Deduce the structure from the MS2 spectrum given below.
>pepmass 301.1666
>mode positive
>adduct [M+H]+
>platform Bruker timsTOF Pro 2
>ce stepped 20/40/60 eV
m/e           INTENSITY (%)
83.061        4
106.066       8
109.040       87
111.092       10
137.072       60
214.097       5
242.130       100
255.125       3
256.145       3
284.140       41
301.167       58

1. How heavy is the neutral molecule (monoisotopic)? 300.1586
2. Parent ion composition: C16H21N4O2+
3. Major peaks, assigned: 242.130 C14H16N3O+, 137.072 C7H9N2O+, 109.040 C5H5N2O+
4. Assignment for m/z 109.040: C5H5N2O+
5. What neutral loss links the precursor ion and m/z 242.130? C2H5NO
6. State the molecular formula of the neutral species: C16H20N4O2
7. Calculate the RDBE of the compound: 9
8. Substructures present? amide, benzene ring, pyrazole
9. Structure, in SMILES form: CCn1nc(C)cc1C(=O)Nc1ccc(CCC(N)=O)cc1
